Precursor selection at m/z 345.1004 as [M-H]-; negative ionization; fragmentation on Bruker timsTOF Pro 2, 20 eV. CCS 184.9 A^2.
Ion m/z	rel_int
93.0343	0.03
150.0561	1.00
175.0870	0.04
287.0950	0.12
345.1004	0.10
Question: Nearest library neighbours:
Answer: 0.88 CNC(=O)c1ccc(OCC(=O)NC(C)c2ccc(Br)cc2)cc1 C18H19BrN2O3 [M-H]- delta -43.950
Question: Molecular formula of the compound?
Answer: C18H19ClN2O3
Question: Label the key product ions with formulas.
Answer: 287.0950 C16H16ClN2O-, 175.0870 C10H11N2O-, 150.0561 C8H8NO2-, 93.0343 C6H5O-
Question: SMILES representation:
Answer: CNC(=O)c1ccc(OCC(=O)NC(C)c2ccccc2Cl)cc1
